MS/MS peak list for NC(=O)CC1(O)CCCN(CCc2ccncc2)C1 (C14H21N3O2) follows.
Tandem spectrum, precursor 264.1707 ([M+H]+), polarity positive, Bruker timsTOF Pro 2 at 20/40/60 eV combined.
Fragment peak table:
+++, 30-100%: 171.1137
++, 5-30%: 153.1035 136.0767 112.0767 106.0660 201.1396 96.0819
+, 0-5%: 124.0767 108.0820 77.0395 81.0707 109.0890
